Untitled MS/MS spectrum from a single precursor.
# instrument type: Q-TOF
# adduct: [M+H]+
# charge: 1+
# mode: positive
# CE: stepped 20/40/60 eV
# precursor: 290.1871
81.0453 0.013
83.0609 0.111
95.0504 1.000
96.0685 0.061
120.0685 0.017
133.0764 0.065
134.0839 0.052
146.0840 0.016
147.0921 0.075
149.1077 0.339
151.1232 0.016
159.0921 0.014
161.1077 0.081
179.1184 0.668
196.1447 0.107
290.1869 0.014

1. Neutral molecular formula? C16H23N3O2
2. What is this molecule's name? [(1-methyl-1H-imidazol-2-yl)(oxan-4-yl)methyl][(5-methylfuran-2-yl)methyl]amine
3. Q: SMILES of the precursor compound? Cc1ccc(CNC(c2nccn2C)C2CCOCC2)o1
